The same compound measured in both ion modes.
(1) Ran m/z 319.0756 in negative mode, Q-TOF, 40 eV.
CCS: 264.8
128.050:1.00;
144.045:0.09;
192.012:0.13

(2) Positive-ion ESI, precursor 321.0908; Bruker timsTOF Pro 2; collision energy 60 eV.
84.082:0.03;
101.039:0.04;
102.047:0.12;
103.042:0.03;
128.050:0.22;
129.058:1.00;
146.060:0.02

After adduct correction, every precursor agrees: 320.0829 from 319.0756 as [M-H]-, 320.0835 from 321.0908 as [M+H]+.
Q: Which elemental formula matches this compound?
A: C15H16N2O4S
Q: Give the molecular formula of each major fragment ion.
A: from the [M-H]- precursor, 192.012 C9H6NO2S-, 128.050 C9H6N-
Q: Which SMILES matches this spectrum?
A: O=C(O)C1CCCCN1S(=O)(=O)c1cccc2ccncc12
